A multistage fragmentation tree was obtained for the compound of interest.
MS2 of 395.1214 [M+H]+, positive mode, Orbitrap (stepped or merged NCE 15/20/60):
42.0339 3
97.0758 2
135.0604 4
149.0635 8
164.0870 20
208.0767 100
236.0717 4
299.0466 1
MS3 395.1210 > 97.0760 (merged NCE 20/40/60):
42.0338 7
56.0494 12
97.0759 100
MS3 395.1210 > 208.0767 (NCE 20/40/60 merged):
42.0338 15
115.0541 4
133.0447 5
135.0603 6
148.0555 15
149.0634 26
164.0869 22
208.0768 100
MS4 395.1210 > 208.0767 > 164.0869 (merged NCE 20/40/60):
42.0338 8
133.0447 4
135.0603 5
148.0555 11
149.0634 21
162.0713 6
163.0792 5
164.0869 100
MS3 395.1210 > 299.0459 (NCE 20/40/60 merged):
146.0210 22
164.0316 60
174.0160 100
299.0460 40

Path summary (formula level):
C19H18F3N2O4+ -(C8H7F2NO2)-> C11H11FNO2+ -(CO2)-> C10H11FN+
1. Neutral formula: C19H17F3N2O4
2. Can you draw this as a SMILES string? Fc1ccc2c(c1)C(C(=O)Nc1cccc(OC(F)F)c1)N(C(=O)OC)CC2
